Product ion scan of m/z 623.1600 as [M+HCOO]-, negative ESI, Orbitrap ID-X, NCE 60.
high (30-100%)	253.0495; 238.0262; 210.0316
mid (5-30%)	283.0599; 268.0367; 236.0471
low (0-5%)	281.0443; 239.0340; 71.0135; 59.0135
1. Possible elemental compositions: C33H33ClFO2PS (+1.1 ppm), C22H30ClF3N8OS2 (-1.1 ppm), C27H30O14 (-3.0 ppm); 399 CHNOPSFCl formulas within 5 ppm
2. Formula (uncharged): C27H30O14
3. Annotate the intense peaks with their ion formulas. 283.0599 C16H11O5-, 268.0367 C15H8O5-, 253.0495 C15H9O4-, 238.0262 C14H6O4-, 236.0471 C15H8O3-
4. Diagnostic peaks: 59.0135 = acetate or sugar cross-ring ion
5. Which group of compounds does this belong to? Anthracenes / Anthraquinones
6. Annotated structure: COc1c(CO)c(OC2OC(COC3OCC(O)C(O)C3O)C(O)C(O)C2O)cc2c1C(=O)c1ccccc1C2=O
7. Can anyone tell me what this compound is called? damnacanthol-3-O-beta-primeveroside
8. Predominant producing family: Rubiaceae
